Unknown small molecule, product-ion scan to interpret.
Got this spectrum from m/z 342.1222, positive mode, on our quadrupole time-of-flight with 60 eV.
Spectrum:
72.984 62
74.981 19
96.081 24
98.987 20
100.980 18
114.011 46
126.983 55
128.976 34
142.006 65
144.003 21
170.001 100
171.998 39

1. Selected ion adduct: [M+H]+
2. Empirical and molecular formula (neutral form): C15H20ClN3O4
3. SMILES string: n1cc(C(=O)N2CCCC(O)(CC(=O)NC)C2)cc(Cl)c1OC
